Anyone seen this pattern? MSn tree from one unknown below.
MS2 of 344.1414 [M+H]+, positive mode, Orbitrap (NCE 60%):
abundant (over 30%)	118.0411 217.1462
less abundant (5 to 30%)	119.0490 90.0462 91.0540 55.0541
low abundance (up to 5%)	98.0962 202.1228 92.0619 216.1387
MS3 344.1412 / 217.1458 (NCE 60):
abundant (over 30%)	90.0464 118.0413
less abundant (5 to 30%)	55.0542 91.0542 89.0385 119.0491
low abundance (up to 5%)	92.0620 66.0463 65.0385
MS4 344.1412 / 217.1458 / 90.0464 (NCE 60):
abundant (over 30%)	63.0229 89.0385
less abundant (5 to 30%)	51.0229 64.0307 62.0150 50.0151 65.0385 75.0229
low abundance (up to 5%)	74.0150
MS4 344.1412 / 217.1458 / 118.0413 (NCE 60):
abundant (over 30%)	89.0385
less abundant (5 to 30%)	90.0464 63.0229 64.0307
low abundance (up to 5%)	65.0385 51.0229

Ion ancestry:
C20H23ClNO2+, minus C6H4ClO gives C14H19NO+, minus C7H13NO gives C7H6+
C20H23ClNO2+, minus C6H4ClO gives C14H19NO+, minus C6H13N gives C8H6O+
Q: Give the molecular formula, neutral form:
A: C20H22ClNO2
Q: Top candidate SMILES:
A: C(Oc1ccccc1Cl)c1cccc(C(=O)N2CCCCC2C)c1
